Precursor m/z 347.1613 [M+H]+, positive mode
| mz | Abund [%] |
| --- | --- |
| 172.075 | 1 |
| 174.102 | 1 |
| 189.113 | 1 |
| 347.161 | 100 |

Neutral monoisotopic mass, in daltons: 346.1542. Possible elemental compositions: C11H19F5N6O (-0.1 ppm), C19H18N6O (-0.5 ppm), C13H23ClF4N4 (-2.1 ppm); 33 CHNOPSFCl formulas within 5 ppm. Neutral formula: C19H18N6O. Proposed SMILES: c1cnc2[nH]cc(Cc3nc(-c4ccnc(N5CCCC5)c4)no3)c2c1. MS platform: Orbitrap ID-X. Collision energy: NCE 20%.
